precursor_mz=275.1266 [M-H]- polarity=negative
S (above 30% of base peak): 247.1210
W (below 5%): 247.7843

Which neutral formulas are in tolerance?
C12H16N6O2 (+1.5 ppm), C9H17FN6O3 (-2.7 ppm), C7H17ClN10 (+4.6 ppm), C16H20O4 (-8.3 ppm); 20 CHNOPSFCl formulas within 10 ppm
Molecular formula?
C12H16N6O2
Structure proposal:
CC(C)Oc1ccc(CNC(=O)Cn2cnnn2)cn1
Instrument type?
Bruker timsTOF Pro 2
Energy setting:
20 eV
CCS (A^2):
181.5
